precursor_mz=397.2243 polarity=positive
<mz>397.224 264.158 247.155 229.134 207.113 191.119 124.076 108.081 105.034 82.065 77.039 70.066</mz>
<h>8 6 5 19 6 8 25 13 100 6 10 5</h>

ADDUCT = [M+H]+
FORMULA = C22H28N4O3
RDBE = 11
SMILES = c1ccccc1C(=O)N1CC(CNC(=O)C(C)c2c(C)noc2C)N2CCC1C2
INSTRUMENT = Bruker timsTOF Pro 2
COLLISION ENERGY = 40 eV
CCS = 204.1
